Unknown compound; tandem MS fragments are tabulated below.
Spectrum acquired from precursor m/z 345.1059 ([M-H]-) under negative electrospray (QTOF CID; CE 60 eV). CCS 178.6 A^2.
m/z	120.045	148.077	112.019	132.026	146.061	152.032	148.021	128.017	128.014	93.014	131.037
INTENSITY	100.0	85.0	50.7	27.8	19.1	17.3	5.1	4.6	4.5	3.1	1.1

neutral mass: 346.1129
precursor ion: C18H15F2N2O3-
fragments: 148.077 C9H10NO-, 120.045 C7H6NO-, 112.019 C8H2N-
formula: C18H16F2N2O3
rdbe: 11
groups: amide, phenol, benzene ring, aryl fluoride
smiles: O=C(NCC(=O)N1CCCc2cccc(O)c21)c1ccc(F)cc1F
